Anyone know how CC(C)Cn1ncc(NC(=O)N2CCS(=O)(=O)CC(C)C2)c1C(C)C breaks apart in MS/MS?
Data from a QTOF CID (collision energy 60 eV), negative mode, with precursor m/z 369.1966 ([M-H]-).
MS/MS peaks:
mz	height	ion
162.0580	7	C6H12NO2S-
123.0859	3
123.0790	5
108.0560	2
98.0981	6	C6H12N-
90.9852	14	C2H3O2S-
82.0300	3	C4H4NO-
64.9707	8	HO2S-
63.9634	100	O2S-
CCS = 193.5
